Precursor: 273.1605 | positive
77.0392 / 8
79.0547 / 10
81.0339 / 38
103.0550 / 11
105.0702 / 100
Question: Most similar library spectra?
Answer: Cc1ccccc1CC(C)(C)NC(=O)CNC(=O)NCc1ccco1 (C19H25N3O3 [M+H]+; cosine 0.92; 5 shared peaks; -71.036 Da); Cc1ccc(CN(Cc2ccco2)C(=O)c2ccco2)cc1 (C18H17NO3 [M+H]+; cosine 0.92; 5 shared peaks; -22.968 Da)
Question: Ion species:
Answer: [M+H]+
Question: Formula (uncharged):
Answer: C16H20N2O2
Question: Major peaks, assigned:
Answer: 105.0702 C8H9+; 103.0550 C8H7+; 81.0339 C5H5O+
Question: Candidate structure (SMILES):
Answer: N(C)(CC(=O)NCc1ccco1)C(C)c1ccccc1
Question: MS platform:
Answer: Bruker timsTOF Pro 2
Question: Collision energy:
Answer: 40 eV
Question: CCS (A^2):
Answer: 164.8
